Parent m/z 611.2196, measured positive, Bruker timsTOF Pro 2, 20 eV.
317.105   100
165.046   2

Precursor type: [2M+Na]+
Molecule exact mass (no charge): 294.1150
Candidate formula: C13H18N4O2S
Putative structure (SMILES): CC(C)c1cc(NC(=O)NC(C)(C)c2nccs2)no1
